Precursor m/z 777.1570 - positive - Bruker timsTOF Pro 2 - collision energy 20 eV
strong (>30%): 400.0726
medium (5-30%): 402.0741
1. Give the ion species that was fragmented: [2M+Na]+
2. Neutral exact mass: 377.0834
3. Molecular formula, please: C20H15N3O3S
